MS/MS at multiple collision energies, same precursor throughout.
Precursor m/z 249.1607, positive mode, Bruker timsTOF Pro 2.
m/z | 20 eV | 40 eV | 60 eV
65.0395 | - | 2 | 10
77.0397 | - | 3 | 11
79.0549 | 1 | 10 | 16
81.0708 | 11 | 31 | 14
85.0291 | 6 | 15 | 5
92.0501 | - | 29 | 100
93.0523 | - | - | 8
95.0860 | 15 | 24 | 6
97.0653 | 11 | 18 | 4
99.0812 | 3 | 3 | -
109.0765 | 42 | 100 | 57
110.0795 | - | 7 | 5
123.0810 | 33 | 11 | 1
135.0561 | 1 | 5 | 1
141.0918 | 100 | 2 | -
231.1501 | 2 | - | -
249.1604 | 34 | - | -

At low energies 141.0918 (C8H13O2+) dominates the spectrum; 92.0501 (C6H6N+) does so at high energies.
1. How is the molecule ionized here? [M+H]+
2. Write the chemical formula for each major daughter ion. 141.0918 C8H13O2+; 123.0810 C8H11O+; 109.0765 C6H9N2+; 97.0653 C6H9O+; 95.0860 C7H11+; 92.0501 C6H6N+; 85.0291 C4H5O2+; 81.0708 C6H9+
3. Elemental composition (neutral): C14H20N2O2
4. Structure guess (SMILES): Cc1ccc(NC(=O)CCC2CCCCO2)nc1
